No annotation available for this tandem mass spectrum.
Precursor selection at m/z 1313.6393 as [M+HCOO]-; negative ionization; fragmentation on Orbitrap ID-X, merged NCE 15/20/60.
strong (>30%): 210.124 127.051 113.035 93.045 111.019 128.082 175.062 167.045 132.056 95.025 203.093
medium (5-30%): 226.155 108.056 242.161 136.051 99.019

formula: C59H84N18O14
name: goserelin
smiles: CC(C)CC(NC(=O)C(COC(C)(C)C)NC(=O)C(Cc1ccc(O)cc1)NC(=O)C(CO)NC(=O)C(Cc1c[nH]c2ccccc12)NC(=O)C(Cc1cnc[nH]1)NC(=O)C1CCC(=O)N1)C(=O)NC(CCCN=C(N)N)C(=O)N1CCCC1C(=O)NNC(N)=O
